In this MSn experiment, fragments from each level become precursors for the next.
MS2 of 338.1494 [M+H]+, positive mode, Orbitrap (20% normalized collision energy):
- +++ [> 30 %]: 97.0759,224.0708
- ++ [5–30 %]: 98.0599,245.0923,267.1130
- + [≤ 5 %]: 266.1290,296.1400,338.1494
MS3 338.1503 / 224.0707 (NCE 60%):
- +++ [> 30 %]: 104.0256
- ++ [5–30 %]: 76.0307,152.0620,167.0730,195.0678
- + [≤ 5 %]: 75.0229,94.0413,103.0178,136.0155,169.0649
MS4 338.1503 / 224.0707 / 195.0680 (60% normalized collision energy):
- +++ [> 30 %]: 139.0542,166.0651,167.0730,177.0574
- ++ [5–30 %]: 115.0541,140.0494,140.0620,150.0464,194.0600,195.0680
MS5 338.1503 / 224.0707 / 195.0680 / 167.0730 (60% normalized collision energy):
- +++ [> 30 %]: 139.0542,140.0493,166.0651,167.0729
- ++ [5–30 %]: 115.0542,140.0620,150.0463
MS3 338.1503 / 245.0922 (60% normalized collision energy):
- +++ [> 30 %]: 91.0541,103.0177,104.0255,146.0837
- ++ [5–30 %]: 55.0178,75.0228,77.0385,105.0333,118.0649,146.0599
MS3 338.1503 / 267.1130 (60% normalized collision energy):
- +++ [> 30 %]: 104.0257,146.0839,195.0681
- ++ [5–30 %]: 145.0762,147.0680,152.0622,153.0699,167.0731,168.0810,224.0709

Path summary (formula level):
C19H20N3O3+, minus C5H10N2O gives C14H10NO2+, minus CHO gives C13H9NO+, minus CO gives C12H9N+
C19H20N3O3+, minus C6H7N gives C13H13N2O3+
C19H20N3O3+, minus C3H5NO gives C16H15N2O2+
{"formula": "C19H19N3O3", "smiles": "N1CCN(C(=O)c2ccc(C(=O)Nc3ccccc3)cc2)CCC1=O"}
